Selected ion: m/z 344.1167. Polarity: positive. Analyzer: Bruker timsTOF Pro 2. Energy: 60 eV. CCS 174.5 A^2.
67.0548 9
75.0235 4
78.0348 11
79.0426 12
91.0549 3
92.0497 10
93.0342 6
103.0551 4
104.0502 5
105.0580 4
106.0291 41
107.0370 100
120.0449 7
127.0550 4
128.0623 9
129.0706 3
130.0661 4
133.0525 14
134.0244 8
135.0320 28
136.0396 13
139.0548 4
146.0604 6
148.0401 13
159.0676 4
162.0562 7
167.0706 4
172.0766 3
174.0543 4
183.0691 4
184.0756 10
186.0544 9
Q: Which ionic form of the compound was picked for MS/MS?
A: [M+H]+
Q: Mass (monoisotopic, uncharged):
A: 343.1090
Q: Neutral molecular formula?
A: C15H21NO6S
Q: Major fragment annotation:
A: 148.0401 C8H6NO2+; 136.0396 C7H6NO2+; 135.0320 C7H5NO2+; 133.0525 C8H7NO+; 107.0370 C6H5NO+; 106.0291 C6H4NO+; 79.0426 C5H5N+; 78.0348 C5H4N+
Q: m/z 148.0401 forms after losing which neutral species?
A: C7H16O4S
Q: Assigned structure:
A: S(=O)(=O)(CC(OCC)C1CC1)Nc1c(O)cccc1C(=O)OC
